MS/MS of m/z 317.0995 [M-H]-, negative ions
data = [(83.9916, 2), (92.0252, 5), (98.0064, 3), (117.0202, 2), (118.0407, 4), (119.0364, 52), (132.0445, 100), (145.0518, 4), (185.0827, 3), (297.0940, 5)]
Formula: C14H15FN6S
Precursor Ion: C14H14FN6S-
Fragments: 297.0940 C14H13N6S-, 145.0518 C7H5N4-, 132.0445 C6H4N4-, 119.0364 C5H3N4-, 92.0252 C4H2N3-
Smiles: n1cc(NCC2CC(F)CN2Cc2nccs2)ncc1C#N
Instrument: Bruker timsTOF Pro 2
Collision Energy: 40 eV
Ccs: 174.5
